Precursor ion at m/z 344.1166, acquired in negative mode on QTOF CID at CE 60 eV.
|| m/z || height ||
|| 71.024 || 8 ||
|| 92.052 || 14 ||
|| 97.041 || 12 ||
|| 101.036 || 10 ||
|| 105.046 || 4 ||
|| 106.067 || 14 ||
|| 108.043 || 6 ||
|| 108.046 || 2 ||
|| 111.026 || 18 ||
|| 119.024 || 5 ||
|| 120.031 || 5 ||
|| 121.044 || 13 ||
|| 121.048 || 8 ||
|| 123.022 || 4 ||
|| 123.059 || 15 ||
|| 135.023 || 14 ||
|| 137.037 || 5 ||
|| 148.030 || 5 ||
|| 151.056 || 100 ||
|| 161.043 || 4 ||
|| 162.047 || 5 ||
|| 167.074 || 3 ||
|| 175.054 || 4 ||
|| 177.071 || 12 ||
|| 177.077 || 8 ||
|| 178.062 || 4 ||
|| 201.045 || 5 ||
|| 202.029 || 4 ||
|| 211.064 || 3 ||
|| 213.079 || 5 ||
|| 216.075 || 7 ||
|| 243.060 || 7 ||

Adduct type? [M-H]-
Monoisotopic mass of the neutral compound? 345.1237
PRECURSOR_FORMULA: C16H15FN5O3-
Which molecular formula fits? C16H16FN5O3
From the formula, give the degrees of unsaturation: 11
Please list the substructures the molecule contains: amide; benzene ring; furan; aryl fluoride
Propose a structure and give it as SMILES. Cc1c(C(C)NC(=O)c2cn(CC(N)=O)nn2)oc2ccc(F)cc12
What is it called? 1-(carbamoylmethyl)-N-[1-(5-fluoro-3-methyl-1-benzofuran-2-yl)ethyl]-1H-1,2,3-triazole-4-carboxamide
